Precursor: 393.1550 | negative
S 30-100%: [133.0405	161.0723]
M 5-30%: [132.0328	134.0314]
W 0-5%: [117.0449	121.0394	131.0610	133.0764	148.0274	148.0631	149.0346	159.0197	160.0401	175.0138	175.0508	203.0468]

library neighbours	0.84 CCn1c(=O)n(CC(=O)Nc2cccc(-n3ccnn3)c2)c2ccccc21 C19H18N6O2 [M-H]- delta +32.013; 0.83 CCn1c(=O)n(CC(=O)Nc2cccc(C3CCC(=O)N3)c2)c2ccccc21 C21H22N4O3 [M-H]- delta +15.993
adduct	[M-H]-
neutral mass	394.1641
candidate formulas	C9H28ClFN10S2 (+2.6 ppm), C9H22F4N10OS (-3.1 ppm), C18H26ClF3N2O2 (-3.1 ppm), C21H22N4O4 (-4.6 ppm); 120 CHNOPSFCl formulas within 10 ppm
formula	C21H22N4O4
smiles	CCn1c(=O)n(CCC(=O)Nc2ccc3c(c2)NC(=O)C(C)O3)c2ccccc21
instrument	Bruker timsTOF Pro 2
collision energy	60 eV
ccs	203.3
